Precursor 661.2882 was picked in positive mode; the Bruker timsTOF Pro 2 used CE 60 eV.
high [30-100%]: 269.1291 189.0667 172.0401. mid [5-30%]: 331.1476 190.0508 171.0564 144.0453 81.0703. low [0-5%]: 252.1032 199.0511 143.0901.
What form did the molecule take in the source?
[2M+H]+
Exact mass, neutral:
330.1402
Provide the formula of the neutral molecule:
C18H22N2O2S
Q: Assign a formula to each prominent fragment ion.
269.1291 C16H17N2O2+, 189.0667 C10H9N2O2+, 172.0401 C10H6NO2+
Rings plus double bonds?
9
What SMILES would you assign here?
CCSC1CCCC(NC(=O)c2cc3ccccc3c(=O)[nH]2)C1
Which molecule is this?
N-[3-(ethylsulfanyl)cyclohexyl]-1-oxo-1,2-dihydroisoquinoline-3-carboxamide
